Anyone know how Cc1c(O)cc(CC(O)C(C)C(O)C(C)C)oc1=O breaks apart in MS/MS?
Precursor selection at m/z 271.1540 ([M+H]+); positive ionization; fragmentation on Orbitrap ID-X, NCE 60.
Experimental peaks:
S (over 30%): 69.0332, 43.0178, 67.0540, 95.0853, 83.0125, 55.0541
M (5 to 30%): 141.0546, 125.0231, 123.0439, 41.0385, 43.0542, 95.0489, 81.0696, 68.9968, 57.0697, 79.0540
